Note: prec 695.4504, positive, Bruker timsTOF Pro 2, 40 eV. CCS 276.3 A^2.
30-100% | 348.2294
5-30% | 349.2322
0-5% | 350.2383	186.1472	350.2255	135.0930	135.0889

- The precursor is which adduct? [2M+H]+
- Monoisotopic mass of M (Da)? 347.2209
- Which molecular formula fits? C19H29N3O3
- Precursor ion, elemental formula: C38H59N6O6+
- Key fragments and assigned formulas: 348.2294 C19H30N3O3+
- Top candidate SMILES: c1c2c(nn1C)CCCC2C(=O)N1CCC(C(=O)OCC)(C(C)C)C1
